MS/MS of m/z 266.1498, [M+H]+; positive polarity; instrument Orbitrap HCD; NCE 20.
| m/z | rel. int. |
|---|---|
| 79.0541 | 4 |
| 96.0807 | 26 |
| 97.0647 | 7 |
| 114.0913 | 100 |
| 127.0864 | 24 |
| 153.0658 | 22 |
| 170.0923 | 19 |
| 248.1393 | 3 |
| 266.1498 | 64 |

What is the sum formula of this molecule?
C13H19N3O3
Enter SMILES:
CC(C)c1cc(NC(=O)NC2CC3CCC2O3)no1
